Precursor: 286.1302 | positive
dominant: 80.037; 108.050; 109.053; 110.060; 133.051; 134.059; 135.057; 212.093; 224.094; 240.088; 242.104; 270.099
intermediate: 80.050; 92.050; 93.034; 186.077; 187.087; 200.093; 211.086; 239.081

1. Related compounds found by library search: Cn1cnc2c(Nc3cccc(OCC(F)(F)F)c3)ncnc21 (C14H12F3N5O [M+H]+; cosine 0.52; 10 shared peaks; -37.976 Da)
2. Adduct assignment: [M+H]+
3. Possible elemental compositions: C11H24FNO2S2 (-1.1 ppm), C14H15N5O2 (+1.2 ppm), C14H23NOS2 (+2.9 ppm), C10H23NO6S (-5.9 ppm); 21 CHNOPSFCl formulas within 10 ppm
4. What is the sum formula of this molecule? C14H15N5O2
5. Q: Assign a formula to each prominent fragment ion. 242.104 C12H12N5O+; 212.093 C11H10N5+; 133.051 C6H5N4+
6. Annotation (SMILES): COc1ccc(Nc2ncnc3c2cnn3C)cc1OC
7. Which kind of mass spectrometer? Bruker timsTOF Pro 2
8. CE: 60 eV
9. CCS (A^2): 169.6
